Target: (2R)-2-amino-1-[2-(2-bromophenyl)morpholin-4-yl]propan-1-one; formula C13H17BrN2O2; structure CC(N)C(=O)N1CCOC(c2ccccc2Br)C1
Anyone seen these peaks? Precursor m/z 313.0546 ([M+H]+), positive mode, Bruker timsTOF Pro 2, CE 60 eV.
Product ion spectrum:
|mz|Height %|label|
|-----|-----|-----|
|90.0483|17|C7H6+|
|91.0543|15|C7H7+|
|102.0480|16|C8H6+|
|103.0553|15|C8H7+|
|104.0622|24|C8H8+|
|115.0542|11|C9H7+|
|117.0695|9|C9H9+|
|118.0662|54||
|119.0733|36||
|126.0462|15|C10H6+|
|130.0664|100|C9H8N+|
|130.0750|18|C5H10N2O2+|
|144.0782|24||
CCS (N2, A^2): 162.5
